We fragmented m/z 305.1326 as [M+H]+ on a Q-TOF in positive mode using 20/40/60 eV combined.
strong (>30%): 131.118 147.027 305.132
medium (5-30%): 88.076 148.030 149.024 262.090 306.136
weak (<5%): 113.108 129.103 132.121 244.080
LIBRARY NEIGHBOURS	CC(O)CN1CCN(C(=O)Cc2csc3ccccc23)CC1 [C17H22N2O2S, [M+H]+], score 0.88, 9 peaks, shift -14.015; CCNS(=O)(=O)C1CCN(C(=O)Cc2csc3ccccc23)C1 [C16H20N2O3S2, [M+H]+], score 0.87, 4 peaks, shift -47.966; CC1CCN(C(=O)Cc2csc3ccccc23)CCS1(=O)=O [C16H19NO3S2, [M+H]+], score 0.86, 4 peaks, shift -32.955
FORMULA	C16H20N2O2S
FRAGMENTS	262.090 C14H16NO2S+, 147.027 C9H7S+, 131.118 C6H15N2O+, 129.103 C6H13N2O+, 88.076 C4H10NO+
SMILES	O=C(Cc1csc2ccccc12)N1CCN(CCO)CC1
